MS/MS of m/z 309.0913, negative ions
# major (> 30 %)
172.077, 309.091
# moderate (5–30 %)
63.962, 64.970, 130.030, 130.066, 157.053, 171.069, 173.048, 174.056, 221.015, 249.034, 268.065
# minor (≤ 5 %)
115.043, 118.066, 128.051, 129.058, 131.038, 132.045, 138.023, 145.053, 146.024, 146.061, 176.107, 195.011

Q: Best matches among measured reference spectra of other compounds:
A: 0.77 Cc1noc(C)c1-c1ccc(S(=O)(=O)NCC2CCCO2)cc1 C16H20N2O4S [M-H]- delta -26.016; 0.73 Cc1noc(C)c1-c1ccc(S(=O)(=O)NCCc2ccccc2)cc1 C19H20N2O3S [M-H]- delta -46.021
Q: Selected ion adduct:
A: [M-H]-
Q: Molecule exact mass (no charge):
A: 310.0987
Q: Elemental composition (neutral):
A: C14H18N2O4S
Q: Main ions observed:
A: 249.034 C11H9N2O3S-; 172.077 C11H10NO-; 130.066 C9H8N-; 64.970 HO2S-; 63.962 O2S-
Q: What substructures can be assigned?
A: methoxy, sulfonamide, benzene ring
Q: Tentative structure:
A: COCCNS(=O)(=O)c1ccc(-c2c(C)noc2C)cc1
Q: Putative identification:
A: 4-(3,5-DIMETHYL-1,2-OXAZOL-4-YL)-N-(2-METHOXYETHYL)BENZENE-1-SULFONAMIDE
Q: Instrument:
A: Orbitrap ID-X, MSn scans merged into one pseudo-MS2
Q: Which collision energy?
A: stepped or merged NCE 20/40/45/60
